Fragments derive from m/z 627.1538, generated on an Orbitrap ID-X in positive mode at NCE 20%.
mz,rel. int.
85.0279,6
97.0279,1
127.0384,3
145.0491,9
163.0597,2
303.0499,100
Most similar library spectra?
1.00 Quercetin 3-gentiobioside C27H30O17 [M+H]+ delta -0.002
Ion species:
[M+H]+
Elemental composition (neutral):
C27H30O17
Formula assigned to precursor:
C27H31O17+
Class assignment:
Flavonoids / Flavonoid glycosides
NP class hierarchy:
Shikimates and Phenylpropanoids > Flavonoids > Flavonols
What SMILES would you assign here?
O=c1c(OC2OC(CO)C(OC3OC(CO)C(O)C(O)C3O)C(O)C2O)c(-c2ccc(O)c(O)c2)oc2cc(O)cc(O)c12
